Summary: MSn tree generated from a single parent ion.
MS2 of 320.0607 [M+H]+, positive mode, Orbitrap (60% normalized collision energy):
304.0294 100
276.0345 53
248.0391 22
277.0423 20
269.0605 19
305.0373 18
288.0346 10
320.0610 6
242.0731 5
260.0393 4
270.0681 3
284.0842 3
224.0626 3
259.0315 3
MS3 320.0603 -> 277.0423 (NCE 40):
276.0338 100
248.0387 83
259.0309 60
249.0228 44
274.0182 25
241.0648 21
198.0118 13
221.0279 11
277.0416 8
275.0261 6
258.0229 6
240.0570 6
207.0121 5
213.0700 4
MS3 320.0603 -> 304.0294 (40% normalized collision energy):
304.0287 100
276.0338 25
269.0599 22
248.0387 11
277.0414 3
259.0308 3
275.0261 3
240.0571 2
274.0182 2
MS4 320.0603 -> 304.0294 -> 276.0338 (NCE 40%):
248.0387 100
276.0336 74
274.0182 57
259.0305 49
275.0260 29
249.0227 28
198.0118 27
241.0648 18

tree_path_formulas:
C15H12ClFN3O2+ -(CH4)-> C14H8ClFN3O2+ -(CO)-> C13H8ClFN3O+
{"formula": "C15H11ClFN3O2", "class": "Diazanaphthalenes / Benzodiazines", "smiles": "COc1cc2ncnc(Nc3ccc(F)c(Cl)c3)c2cc1O"}
